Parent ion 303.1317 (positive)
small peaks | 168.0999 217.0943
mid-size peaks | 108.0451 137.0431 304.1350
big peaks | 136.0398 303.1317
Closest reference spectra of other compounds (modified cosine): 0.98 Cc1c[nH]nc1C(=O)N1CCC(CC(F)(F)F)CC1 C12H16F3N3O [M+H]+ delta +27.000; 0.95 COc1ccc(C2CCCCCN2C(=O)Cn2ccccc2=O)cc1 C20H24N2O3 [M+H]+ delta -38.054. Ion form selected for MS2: [M+H]+. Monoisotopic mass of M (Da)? 302.1242. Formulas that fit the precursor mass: C14H17F3N2O2 (+0.7 ppm), C11H18F4N2O3 (-3.1 ppm), C9H20F2N4O3S (+6.6 ppm), C12H16F6N2 (+8.8 ppm); 37 CHNOPSFCl formulas within 10 ppm. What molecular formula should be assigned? C14H17F3N2O2. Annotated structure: C1CC(CC(F)(F)F)CN(C(=O)c2conc2C2CC2)C1. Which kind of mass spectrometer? Bruker timsTOF Pro 2. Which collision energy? 20 eV. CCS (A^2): 163.3.
